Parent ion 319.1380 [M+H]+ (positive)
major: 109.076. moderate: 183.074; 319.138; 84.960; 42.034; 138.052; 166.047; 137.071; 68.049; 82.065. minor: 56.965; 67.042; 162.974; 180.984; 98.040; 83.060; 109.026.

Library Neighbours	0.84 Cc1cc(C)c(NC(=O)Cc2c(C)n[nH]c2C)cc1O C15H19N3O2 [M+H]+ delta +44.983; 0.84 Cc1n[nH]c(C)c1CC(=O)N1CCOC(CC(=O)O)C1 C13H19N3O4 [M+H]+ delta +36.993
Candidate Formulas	C13H17F3N4O2 (+1.1 ppm), C11H22N6OS2 (+3.4 ppm), C10H19ClN8O2 (-3.9 ppm); 22 CHNOPSFCl formulas within 5 ppm
Formula	C13H17F3N4O2
Precursor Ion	C13H18F3N4O2+
Smiles	CC(C(=O)N1CC(C(N)=O)C(C(F)(F)F)C1)c1cnn(C)c1
Instrument	Orbitrap ID-X, MSn scans merged into one pseudo-MS2
Collision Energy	stepped or merged NCE 20/30/40/60
